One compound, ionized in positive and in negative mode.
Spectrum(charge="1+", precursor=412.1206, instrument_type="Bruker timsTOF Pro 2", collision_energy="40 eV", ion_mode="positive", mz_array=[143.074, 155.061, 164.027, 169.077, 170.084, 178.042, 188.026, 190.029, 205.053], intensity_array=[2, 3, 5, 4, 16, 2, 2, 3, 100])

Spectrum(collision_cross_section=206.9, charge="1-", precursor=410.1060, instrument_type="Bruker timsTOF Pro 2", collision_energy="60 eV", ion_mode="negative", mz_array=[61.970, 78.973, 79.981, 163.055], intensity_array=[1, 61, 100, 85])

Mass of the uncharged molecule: 411.1133 from 412.1206 as [M+H]+, 411.1133 from 410.1060 as [M-H]-.
Molecular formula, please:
C17H22ClN5O3S
Annotate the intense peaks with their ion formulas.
from the [M+H]+ precursor, 205.053 C11H10ClN2+, 169.077 C11H9N2+
Can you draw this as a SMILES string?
Cn1ccc(C(NC(=O)N2CCC(S(N)(=O)=O)CC2)c2ccc(Cl)cc2)n1
